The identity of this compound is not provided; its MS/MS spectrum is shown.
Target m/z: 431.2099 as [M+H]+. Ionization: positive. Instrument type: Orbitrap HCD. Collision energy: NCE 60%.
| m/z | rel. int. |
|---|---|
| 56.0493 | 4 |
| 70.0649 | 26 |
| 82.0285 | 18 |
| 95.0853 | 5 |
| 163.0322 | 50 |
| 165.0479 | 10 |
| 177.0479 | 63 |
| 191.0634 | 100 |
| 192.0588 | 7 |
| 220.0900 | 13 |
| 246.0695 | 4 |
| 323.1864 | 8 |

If [M+H]+ is correct, the neutral compound is 431.2099 - 1.0073 = 430.2026 Da.
Accurate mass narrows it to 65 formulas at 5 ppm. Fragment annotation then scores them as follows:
C16H31N8O2PS -0.5 ppm, 100%
C15H27FN10O2S +0.7 ppm, 100%
C14H29ClF2N8O3 +1.6 ppm, 100%
C22H30N4O3S -2.9 ppm, 100%
While C22H30N4O3S and C16H31N8O2PS explain an equal share of the peaks, the assignment goes to C22H30N4O3S (-2.9 ppm, RDBE 10).
Fragments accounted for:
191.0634 C10H11N2S+, loss of C12H20N2O3
177.0479 C9H9N2S+, loss of C13H22N2O3
163.0322 C8H7N2S+, loss of C14H24N2O3
82.0285 C4H4NO+, loss of C18H27N3O2S
70.0649 C4H8N+, loss of C18H23N3O3S
Our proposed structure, CCOC(=O)C1CCC(CNC(=O)N2CCCn3nc(-c4cccs4)cc3C2)CC1, matches the formula C22H30N4O3S.
